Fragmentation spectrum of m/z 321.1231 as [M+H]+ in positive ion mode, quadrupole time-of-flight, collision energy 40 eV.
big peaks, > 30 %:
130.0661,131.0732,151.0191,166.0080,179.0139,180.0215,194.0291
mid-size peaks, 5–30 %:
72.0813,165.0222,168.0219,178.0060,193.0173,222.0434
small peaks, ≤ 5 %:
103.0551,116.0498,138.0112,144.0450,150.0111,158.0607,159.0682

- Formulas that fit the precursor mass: C14H17ClN6O (+1.8 ppm), C14H25ClN2S2 (+3.3 ppm), C8H22Cl2N6O3 (+8.7 ppm), C13H24ClF3OS (-9.5 ppm); 59 CHNOPSFCl formulas within 10 ppm
- Assigned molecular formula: C14H17ClN6O
- Give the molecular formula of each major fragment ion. 193.0173 C9H6ClN2O+; 180.0215 C9H7ClNO+; 178.0060 C9H5ClNO+; 166.0080 C8H5ClNO+; 165.0222 C8H6ClN2+
- Give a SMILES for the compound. Cn1nnc(CNc2ccc(Cl)cc2C(=O)N2CCCC2)n1
